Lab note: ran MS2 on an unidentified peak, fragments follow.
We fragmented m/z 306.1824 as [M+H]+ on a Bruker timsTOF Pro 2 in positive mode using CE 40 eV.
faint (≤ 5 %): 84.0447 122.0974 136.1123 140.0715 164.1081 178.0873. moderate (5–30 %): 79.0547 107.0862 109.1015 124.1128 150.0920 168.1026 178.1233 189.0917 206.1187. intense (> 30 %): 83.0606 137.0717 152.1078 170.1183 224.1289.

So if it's [M+H]+, the molecule itself is 306.1824 - 1.0073 = 305.1751 Da.
Filtering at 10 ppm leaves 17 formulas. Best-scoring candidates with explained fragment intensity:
C9H23N9OS +1.6 ppm, 98%
C16H23N3O3 +3.9 ppm, 100%
C10H24N7O2P +7.3 ppm, 100%
C9H20FN9O2 +8.9 ppm, 100%
Fragment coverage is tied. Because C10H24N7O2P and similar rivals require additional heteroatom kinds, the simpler C16H23N3O3 is chosen (+3.9 ppm; RDBE 7).
How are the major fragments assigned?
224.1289 C12H18NO3+, loss of C4H6N2
170.1183 C9H16NO2+, loss of C7H8N2O
152.1078 C9H14NO+, loss of C7H10N2O2
137.0717 C7H9N2O+, loss of C9H15NO2
83.0606 C4H7N2+, loss of C12H17NO3
Fragment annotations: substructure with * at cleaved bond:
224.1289 *CCC(=O)N1CCC(C(=O)O)C2CCCC21
170.1183 *N1CCC(C(=O)O)C2CCCC21
137.0717 *C(=O)CCn1cc(C)cn1
83.0606 *n1cc(C)cn1
Record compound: 1-[3-(4-methyl-1H-pyrazol-1-yl)propanoyl]-octahydro-1H-cyclopenta[b]pyridine-4-carboxylic acid [C16H23N3O3] Cc1cnn(CCC(=O)N2CCC(C(=O)O)C3CCCC32)c1
